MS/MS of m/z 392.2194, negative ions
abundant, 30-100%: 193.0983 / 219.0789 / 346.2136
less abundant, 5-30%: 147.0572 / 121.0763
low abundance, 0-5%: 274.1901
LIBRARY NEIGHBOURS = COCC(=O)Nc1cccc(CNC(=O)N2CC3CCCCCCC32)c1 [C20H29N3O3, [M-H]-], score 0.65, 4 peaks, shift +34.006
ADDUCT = [M+HCOO]-
FORMULA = C19H29N3O3
PRECURSOR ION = C20H30N3O5-
FRAGMENTS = 346.2136 C19H28N3O3-, 219.0789 C11H11N2O3-, 193.0983 C10H13N2O2-
NEUTRAL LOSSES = CH2O2 (formic acid from the adduct) to 346.2136
NAME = 2-methoxy-N-{3-[({[(4-methylcyclohexyl)methyl]carbamoyl}amino)methyl]phenyl}acetamide
SMILES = C1CC(CNC(=O)NCc2cccc(NC(=O)COC)c2)CCC1C
INSTRUMENT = Bruker timsTOF Pro 2
COLLISION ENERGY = 40 eV
CCS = 197.7
